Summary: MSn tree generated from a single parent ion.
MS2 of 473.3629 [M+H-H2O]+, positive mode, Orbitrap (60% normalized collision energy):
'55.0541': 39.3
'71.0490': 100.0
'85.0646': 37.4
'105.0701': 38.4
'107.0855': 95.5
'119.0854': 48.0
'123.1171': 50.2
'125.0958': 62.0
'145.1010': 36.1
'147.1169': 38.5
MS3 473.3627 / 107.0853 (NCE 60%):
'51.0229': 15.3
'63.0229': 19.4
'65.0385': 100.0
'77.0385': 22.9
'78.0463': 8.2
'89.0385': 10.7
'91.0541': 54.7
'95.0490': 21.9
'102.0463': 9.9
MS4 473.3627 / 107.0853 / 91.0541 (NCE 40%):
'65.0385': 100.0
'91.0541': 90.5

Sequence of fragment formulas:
C30H49O4+, minus C22H38O4 gives C8H11+, minus CH4 gives C7H7+
What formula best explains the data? C30H50O5
Compound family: Prenol lipids / Terpene glycosides
What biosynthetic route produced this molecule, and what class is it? Terpenoids; Triterpenoids; Cycloartane triterpenoids
Assigned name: Cycloastragenol
What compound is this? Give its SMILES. CC(C)(O)C1CCC(C)(C2C(O)CC3(C)C4CC(O)C5C(C)(C)C(O)CCC56CC46CCC23C)O1
